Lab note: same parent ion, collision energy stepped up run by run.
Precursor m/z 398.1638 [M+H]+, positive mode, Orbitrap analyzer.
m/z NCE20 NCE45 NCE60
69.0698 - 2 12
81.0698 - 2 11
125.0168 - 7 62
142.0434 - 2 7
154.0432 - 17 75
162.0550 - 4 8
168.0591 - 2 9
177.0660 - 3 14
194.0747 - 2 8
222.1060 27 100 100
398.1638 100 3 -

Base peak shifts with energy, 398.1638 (C20H24N5O2S+) first, then 222.1060 (C11H16N3S+) at the top of the ramp.
MS2 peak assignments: 222.1060 C11H16N3S+; 177.0660 C9H9N2O2+; 154.0432 C6H8N3S+; 125.0168 C5H5N2S+; 81.0698 C6H9+; 69.0698 C5H9+
Neutral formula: C20H23N5O2S
Elucidated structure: COc1ccc2c(=O)n(CC3CCN(c4nnc(C5CC5)s4)CC3)cnc2c1
